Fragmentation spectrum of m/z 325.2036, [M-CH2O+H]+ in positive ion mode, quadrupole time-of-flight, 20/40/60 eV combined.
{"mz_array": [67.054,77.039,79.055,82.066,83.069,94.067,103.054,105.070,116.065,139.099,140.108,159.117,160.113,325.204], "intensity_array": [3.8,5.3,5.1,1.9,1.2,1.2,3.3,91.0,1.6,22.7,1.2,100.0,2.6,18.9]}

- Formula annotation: C20H26N4O2
- What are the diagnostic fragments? 77.039 = phenyl
- Moieties: amide, methoxy, benzene ring, pyrrolidine
- Resolved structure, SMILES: COC1CN(C(=O)C2(c3cccc(C)c3)CCCC2)CC1c1c[nH]nn1
